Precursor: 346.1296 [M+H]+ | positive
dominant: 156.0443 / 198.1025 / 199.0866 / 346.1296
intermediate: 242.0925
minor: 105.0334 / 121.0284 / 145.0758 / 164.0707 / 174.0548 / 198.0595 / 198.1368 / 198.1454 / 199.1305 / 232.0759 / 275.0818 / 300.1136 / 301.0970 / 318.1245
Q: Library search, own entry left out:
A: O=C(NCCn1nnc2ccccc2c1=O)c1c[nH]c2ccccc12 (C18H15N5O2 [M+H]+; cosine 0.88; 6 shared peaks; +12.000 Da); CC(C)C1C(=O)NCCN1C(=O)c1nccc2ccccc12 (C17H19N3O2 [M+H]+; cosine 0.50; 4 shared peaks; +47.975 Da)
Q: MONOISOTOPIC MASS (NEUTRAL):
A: 345.1226
Q: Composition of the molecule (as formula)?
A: C19H15N5O2
Q: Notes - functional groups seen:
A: amide, benzene ring, pyridine
Q: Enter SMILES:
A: O=C(NCCn1nnc2ccccc2c1=O)c1ccc2ncccc2c1
Q: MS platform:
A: Orbitrap ID-X
Q: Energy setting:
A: 20% (normalized)
